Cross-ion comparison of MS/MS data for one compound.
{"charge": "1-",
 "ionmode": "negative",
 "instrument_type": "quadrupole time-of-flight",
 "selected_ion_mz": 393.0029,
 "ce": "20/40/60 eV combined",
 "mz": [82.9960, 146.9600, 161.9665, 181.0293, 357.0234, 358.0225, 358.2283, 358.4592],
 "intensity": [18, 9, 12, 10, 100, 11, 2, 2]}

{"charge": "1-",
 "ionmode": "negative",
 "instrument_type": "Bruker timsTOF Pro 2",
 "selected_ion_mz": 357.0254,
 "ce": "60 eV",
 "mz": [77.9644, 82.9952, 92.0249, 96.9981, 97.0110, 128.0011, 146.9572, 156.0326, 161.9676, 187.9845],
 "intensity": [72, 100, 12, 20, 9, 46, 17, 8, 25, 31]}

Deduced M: 358.0335 from 393.0029 as [M+Cl]-; 358.0327 from 357.0254 as [M-H]-.
Formula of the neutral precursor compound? C13H15ClN4O2S2. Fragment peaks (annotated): from the [M-H]- precursor, 187.9845 C6H6NO2S2-; 161.9676 C4H4NO2S2-; 128.0011 C4H3ClN3-; 82.9952 C4H3S-; 77.9644 NO2S-. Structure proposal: O=S(=O)(NC1CCN(c2ncc(Cl)cn2)CC1)c1cccs1.
